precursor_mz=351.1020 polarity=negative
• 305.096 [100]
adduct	[M+HCOO]-
formula	C15H18N2O3S
smiles	CS(=O)(=O)C1CCCN(C(=O)c2ccc3cc[nH]c3c2)C1
instrument	Orbitrap ID-X
collision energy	NCE 15%
